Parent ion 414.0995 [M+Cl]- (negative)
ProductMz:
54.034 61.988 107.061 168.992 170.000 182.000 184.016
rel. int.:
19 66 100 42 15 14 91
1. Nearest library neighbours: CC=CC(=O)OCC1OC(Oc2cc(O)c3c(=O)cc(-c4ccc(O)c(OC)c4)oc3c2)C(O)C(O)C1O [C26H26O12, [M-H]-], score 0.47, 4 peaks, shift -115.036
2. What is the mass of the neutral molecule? 379.1299
3. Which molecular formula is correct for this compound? C18H22ClN3O4
4. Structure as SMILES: COc1cc(CNC(=O)c2n[nH]c3c2CC(C)OC3C)cc(Cl)c1OC
5. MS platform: Orbitrap ID-X
6. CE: 60% (normalized)
